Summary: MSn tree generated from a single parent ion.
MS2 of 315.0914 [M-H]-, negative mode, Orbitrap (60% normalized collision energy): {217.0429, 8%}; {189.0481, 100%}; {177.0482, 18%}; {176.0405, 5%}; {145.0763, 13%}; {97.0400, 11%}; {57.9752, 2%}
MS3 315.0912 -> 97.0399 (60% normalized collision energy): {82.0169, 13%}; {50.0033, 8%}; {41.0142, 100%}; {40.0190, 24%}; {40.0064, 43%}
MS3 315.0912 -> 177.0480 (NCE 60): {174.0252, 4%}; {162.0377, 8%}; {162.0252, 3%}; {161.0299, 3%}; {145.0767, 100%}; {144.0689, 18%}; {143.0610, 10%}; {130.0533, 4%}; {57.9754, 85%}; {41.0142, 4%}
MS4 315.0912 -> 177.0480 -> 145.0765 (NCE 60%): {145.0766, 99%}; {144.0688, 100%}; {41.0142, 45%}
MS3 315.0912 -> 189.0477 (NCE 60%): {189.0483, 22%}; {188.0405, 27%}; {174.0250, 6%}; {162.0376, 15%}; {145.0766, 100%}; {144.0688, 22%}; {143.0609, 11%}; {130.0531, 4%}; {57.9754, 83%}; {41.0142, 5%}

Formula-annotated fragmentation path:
C15H15N4O2S- -(C11H10N2OS)-> C4H5N2O-
C15H15N4O2S- -(C6H6N2O2)-> C9H9N2S- -(S)-> C9H9N2-
C15H15N4O2S- -(C5H6N2O2)-> C10H9N2S-
formula: C15H16N4O2S
smiles: Cc1cc(NC(=O)CSc2nc3cc(C)c(C)cc3[nH]2)no1
